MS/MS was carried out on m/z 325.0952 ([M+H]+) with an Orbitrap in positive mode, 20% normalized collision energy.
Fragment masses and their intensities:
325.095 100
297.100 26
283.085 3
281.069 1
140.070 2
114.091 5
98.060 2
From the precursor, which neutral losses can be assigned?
CO (carbon monoxide) to 297.100
Give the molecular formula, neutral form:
C15H17ClN2O4
Which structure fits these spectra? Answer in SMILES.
N1(C2CC(=O)N(c3ccc(OC)c(Cl)c3)C2=O)CCOCC1
